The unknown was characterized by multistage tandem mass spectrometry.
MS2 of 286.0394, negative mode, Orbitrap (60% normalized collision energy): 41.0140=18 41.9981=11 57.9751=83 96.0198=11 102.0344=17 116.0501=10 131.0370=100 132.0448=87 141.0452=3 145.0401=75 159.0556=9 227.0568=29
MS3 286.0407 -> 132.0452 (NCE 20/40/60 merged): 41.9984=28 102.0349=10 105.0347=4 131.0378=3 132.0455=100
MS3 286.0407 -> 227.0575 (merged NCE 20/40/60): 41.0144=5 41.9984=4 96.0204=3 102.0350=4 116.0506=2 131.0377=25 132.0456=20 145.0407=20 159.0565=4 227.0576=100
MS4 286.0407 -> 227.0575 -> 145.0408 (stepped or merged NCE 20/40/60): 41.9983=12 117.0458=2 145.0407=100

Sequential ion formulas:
C12H8N5O2S- -(CHNS)-> C11H7N4O2- -(C3H2N2O)-> C8H5N2O-
ADDUCT: [M-H]-
FORMULA: C12H9N5O2S
SMILES: O=C(Cn1ncc2ccccc2c1=O)Nc1nncs1
